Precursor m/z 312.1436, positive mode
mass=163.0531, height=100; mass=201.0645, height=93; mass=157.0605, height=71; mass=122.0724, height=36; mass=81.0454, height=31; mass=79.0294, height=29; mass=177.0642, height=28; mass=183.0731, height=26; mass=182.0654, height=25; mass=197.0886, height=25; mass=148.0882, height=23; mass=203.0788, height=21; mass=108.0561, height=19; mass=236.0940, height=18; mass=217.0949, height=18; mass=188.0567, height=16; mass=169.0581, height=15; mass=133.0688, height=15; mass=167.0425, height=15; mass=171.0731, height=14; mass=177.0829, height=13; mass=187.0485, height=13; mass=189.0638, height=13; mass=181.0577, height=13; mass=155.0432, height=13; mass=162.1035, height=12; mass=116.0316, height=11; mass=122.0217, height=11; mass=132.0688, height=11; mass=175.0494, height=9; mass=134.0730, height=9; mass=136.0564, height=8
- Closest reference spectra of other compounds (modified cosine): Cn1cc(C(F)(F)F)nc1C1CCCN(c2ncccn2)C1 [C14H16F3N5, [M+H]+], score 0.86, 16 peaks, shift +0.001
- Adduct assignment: [M+H]+
- Which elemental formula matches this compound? C14H16F3N5
- Elemental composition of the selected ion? C14H17F3N5+
- Can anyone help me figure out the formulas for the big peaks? 201.0645 C9H8F3N2+; 197.0886 C10H11F2N2+; 183.0731 C9H9F2N2+; 177.0642 C7H8F3N2+; 148.0882 C8H10N3+; 122.0724 C6H8N3+; 81.0454 C4H5N2+; 79.0294 C4H3N2+
- Molecular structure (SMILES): Cn1cc(C(F)(F)F)nc1C1CCCN(c2cnccn2)C1
- MS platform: Bruker timsTOF Pro 2
- Which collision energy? 60 eV
- CCS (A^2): 161.2
